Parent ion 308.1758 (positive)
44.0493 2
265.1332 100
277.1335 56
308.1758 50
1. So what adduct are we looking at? [M+H]+
2. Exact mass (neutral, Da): 307.1685
3. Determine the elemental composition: C19H21N3O
4. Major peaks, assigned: 277.1335 C18H17N2O+, 265.1332 C17H17N2O+
5. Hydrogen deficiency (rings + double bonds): 11
6. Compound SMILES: O=Cc1cnc2n1CCc1ccccc1C2=C1CCN(C)CC1
7. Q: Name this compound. Alcaftadine
8. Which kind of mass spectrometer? Orbitrap ID-X
9. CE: NCE 20
